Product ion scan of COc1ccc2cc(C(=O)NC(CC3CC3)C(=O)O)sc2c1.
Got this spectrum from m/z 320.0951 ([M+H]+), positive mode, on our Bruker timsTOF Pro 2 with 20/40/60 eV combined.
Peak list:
big peaks (> 30 %): 163.0216 [C9H7OS+]	191.0168 [C10H7O2S+] | mid-size peaks (5–30 %): 119.0496	147.9983 [C8H4OS+] | small peaks (≤ 5 %): 120.0032 [C7H4S+]
Collision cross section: 174.7
